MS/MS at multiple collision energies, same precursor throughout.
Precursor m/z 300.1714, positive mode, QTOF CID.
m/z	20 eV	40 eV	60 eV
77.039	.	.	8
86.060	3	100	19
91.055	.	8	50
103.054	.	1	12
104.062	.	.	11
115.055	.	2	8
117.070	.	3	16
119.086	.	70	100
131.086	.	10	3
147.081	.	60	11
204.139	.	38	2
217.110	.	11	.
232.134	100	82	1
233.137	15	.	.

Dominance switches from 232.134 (C14H18NO2+) to 119.086 (C9H11+) across the collision energy range.
Q: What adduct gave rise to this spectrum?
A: [M+H]+
Q: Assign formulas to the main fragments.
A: 232.134 C14H18NO2+, 217.110 C13H15NO2+, 204.139 C13H18NO+, 147.081 C10H11O+, 119.086 C9H11+, 117.070 C9H9+, 104.062 C8H8+, 103.054 C8H7+
Q: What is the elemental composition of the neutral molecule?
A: C17H21N3O2
Q: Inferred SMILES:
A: Cc1cc2c(cc1C)OC(C(=O)N(C)CCn1cccn1)C2
Q: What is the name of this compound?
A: N,5,6-trimethyl-N-[2-(1H-pyrazol-1-yl)ethyl]-2,3-dihydro-1-benzofuran-2-carboxamide
